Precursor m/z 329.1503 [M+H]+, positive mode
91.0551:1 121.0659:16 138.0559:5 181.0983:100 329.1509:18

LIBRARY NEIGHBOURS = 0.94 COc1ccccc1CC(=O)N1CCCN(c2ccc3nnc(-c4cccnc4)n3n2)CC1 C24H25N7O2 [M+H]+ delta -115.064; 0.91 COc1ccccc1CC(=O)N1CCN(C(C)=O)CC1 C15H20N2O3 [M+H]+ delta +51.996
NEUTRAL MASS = 328.1423
CANDIDATE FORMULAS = C18H20N2O4 (+2.2 ppm), C13H29ClN2OS2 (+6.2 ppm), C18H21ClN4 (-7.5 ppm); 50 CHNOPSFCl formulas within 10 ppm
FORMULA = C18H20N2O4
FRAGMENTS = 181.0983 C9H13N2O2+, 138.0559 C7H8NO2+, 121.0659 C8H9O+
SMILES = COc1ccccc1CC(=O)N1CCN(C(=O)c2ccco2)CC1
INSTRUMENT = Bruker timsTOF Pro 2
COLLISION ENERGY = 20 eV
CCS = 178.2
